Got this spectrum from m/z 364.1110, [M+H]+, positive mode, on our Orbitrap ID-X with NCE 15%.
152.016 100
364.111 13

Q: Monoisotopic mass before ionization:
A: 363.1041
Q: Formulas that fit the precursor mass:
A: C18H19FNO4P (+0.4 ppm), C12H21N5O4S2 (+0.6 ppm), C20H17N3O2S (-1.2 ppm), C28H13N (-3.0 ppm); 53 CHNOPSFCl formulas within 5 ppm
Q: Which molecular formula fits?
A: C20H17N3O2S
Q: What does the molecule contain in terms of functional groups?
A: amide, thioether, benzene ring, pyridine
Q: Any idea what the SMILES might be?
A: O=C(CSc1ccccn1)NN=Cc1cccc(Oc2ccccc2)c1
Q: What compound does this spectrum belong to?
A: N'-(3-phenoxybenzylidene)-2-(2-pyridinylsulfanyl)acetohydrazide
